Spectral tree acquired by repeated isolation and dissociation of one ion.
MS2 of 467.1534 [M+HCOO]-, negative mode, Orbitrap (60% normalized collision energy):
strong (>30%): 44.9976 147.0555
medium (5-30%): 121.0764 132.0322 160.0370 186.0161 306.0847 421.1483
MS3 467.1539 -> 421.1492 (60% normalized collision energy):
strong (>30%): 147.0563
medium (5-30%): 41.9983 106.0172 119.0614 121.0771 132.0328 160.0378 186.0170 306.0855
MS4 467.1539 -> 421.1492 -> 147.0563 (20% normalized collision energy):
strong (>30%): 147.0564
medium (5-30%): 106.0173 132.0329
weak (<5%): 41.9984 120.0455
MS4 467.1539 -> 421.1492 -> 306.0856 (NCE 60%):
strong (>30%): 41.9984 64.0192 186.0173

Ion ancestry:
C21H22F3N4O5- -(CH2O2)-> C20H20F3N4O3- -(C12H13F3N2O2)-> C8H7N2O-
C21H22F3N4O5- -(CH2O2)-> C20H20F3N4O3- -(C5H9NO2)-> C15H11F3N3O-
formula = C20H21F3N4O3
smiles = O=C(Cn1nc(C(=O)N2CCOCC2)cc1C1CC1)Nc1cccc(C(F)(F)F)c1
